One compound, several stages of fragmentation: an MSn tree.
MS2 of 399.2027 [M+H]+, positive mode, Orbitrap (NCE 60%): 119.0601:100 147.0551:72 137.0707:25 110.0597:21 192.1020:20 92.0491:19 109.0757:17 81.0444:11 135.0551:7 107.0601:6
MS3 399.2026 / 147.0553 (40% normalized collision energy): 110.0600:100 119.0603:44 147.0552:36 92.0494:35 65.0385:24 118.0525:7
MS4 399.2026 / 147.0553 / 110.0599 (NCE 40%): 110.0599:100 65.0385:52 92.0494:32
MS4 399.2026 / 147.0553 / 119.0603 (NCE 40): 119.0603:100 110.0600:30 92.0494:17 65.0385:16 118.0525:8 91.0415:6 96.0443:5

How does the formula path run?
C21H27N4O4+, minus C13H20N2O3 gives C8H7N2O+, minus CO gives C7H7N2+
1. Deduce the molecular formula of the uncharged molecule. C21H26N4O4
2. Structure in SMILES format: c1(C(=O)OC)ccc(N2CCN(C(=O)c3cn[nH]c3C3CCCO3)C(C)C2)cc1
